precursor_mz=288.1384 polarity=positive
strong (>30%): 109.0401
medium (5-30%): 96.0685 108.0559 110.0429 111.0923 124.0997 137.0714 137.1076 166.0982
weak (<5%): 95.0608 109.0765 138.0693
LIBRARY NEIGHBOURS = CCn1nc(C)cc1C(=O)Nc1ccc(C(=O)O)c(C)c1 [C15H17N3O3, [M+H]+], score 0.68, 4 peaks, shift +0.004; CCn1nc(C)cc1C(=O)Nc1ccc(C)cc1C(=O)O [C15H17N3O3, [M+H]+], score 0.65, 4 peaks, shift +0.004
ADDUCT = [M+H]+
NEUTRAL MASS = 287.1304
FORMULA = C12H21N3O3S
FRAGMENTS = 166.0982 C8H12N3O+, 137.0714 C7H9N2O+, 111.0923 C6H11N2+, 109.0765 C6H9N2+, 109.0401 C5H5N2O+, 108.0559 C5H6N3+, 96.0685 C5H8N2+, 95.0608 C5H7N2+
RDBE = 4
SMILES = CCn1nc(C)cc1C(=O)NC(C)CS(=O)(=O)CC
NAME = N-[1-(ethanesulfonyl)propan-2-yl]-1-ethyl-3-methyl-1H-pyrazole-5-carboxamide
INSTRUMENT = Bruker timsTOF Pro 2
COLLISION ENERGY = 40 eV
CCS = 167.4
